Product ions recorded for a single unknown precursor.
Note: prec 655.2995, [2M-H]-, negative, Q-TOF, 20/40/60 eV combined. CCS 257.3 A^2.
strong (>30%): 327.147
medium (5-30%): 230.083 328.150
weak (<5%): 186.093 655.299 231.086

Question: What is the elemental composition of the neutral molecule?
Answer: C17H20N4O3
Question: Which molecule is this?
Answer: 8-{[(1-ethyl-1H-1,2,3-triazol-5-yl)formamido]methyl}-5,6,7,8-tetrahydronaphthalene-2-carboxylic acid
Question: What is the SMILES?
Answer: c1(C(=O)O)ccc2c(c1)C(CNC(=O)c1cnnn1CC)CCC2
